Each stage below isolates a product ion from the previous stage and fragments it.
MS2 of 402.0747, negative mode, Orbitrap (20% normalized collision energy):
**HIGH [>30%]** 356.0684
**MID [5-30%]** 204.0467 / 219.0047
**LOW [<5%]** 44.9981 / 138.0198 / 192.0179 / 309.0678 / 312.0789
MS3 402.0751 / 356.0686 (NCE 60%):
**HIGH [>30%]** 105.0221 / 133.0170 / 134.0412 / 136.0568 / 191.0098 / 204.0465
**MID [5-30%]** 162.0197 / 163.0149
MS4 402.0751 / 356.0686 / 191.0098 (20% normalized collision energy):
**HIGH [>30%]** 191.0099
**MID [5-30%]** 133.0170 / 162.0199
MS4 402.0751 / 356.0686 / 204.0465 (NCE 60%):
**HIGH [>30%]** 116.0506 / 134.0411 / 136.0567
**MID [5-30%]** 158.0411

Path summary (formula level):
C18H13FN3O7-, minus CH2O2 gives C17H11FN3O5-, minus C9H8FNO gives C8H3N2O4-
- What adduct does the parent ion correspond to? [M+HCOO]-
- What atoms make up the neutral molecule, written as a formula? C17H12FN3O5
- Structure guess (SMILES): O=C(Cn1c(=O)oc2cc([N+](=O)[O-])ccc21)N1CCc2ccc(F)cc21
